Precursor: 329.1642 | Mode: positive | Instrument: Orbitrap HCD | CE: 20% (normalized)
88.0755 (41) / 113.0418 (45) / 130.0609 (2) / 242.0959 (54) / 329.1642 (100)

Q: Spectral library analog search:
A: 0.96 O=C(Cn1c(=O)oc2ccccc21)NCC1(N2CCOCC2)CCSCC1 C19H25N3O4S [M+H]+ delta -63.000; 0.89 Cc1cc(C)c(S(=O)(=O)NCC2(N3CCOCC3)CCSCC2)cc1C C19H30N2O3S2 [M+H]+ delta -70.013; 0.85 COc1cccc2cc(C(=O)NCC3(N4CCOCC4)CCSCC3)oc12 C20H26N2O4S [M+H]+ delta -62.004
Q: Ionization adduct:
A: [M+H]+
Q: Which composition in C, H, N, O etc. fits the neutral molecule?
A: C14H24N4O3S
Q: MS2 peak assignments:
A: 242.0959 C10H16N3O2S+; 113.0418 C6H9S+; 88.0755 C4H10NO+
Q: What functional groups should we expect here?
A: imide; tertiary amine; urea; thioether; morpholine
Q: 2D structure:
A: O=C1NCCN1C(=O)NCC1(N2CCOCC2)CCSCC1
